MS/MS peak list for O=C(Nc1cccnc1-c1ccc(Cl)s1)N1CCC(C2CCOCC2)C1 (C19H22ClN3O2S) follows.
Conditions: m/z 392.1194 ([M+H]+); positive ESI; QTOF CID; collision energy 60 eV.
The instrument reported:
91.029/0.03 [C5H3N2+]|119.024/0.04 [C6H3N2O+]|150.011/0.03|158.048/0.15|159.014/0.10 [C9H5NS+]|173.017/0.07 [C9H5N2S+]|174.025/0.21 [C9H6N2S+]|175.007/0.03|184.010/0.06 [C10H4N2S+]|192.009/0.03|193.983/0.06 [C9H5ClNS+]|201.012/0.03 [C10H5N2OS+]|202.020/1.00|205.017/0.04|218.978/0.43 [C10H4ClN2S+]|236.989/0.56 [C10H6ClN2OS+]
Collision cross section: 196.6
